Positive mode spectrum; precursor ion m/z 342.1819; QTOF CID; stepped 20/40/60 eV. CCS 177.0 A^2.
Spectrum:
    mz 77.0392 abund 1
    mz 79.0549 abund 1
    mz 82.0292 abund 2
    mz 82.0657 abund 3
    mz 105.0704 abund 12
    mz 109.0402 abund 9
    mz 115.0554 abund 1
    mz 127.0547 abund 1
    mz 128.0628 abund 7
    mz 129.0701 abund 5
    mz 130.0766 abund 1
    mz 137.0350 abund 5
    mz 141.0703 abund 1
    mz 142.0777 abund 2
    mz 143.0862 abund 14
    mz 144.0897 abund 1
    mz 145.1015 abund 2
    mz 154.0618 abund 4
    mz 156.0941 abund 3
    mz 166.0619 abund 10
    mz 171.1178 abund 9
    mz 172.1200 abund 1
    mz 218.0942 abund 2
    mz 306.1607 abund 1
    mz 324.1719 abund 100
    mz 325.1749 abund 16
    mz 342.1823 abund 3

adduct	[M+H]+
precursor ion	C19H24N3O3+
formula	C19H23N3O3
rdbe	10
smiles	COc1cc(C(=O)N2CCC(Cc3ccccc3CO)CC2)ncn1
name	(2-{[1-(6-methoxypyrimidine-4-carbonyl)piperidin-4-yl]methyl}phenyl)methanol
